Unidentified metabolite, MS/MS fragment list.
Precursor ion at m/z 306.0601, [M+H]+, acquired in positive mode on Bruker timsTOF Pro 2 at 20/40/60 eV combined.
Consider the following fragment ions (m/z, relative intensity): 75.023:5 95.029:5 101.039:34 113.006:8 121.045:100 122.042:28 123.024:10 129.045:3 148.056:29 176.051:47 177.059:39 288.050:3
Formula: C15H12FNO3S
Smiles: Cc1occc1S(=O)Cc1coc(-c2ccc(F)cc2)n1
